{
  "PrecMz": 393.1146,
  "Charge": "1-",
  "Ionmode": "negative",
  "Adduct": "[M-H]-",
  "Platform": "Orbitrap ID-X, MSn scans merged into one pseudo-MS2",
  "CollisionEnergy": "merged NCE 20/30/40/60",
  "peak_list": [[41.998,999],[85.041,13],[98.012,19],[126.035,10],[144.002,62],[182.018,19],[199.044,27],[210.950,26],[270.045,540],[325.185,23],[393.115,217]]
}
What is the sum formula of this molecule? C18H20ClFN4O3
Which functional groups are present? lactam; urea; benzene ring; aryl fluoride; aryl chloride
Structure, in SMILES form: O=C(NC1CC(=O)N(C2CC2)C1)NC1CCN(c2ccc(F)c(Cl)c2)C1=O
